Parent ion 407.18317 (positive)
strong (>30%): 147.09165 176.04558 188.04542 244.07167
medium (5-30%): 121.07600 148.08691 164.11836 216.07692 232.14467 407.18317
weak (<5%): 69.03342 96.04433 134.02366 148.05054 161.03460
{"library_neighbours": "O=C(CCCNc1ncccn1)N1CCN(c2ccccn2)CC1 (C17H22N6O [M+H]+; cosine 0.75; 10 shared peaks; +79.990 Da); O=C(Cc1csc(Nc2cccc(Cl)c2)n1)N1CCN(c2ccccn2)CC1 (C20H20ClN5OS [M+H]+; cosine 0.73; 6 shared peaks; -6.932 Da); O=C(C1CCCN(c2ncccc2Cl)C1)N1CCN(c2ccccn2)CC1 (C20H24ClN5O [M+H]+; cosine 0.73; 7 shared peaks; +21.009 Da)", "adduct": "[M+H]+", "formula": "C21H22N6O3", "fragments": "244.07167 C12H10N3O3+; 188.04542 C9H6N3O2+; 147.09165 C9H11N2+", "class": "Diazinanes / Piperazines", "name": "7-{4-OXO-4-[4-(2-PYRIDYL)PIPERAZINO]BUTYL}FURO[2',3':4,5]PYRROLO[1,2-D][1,2,4]TRIAZIN-8(7H)-ONE", "smiles": "O=C(CCCn1ncn2c(cc3occc32)c1=O)N1CCN(c2ccccn2)CC1", "instrument": "Orbitrap ID-X", "collision_energy": "stepped or merged NCE 20/30/60"}
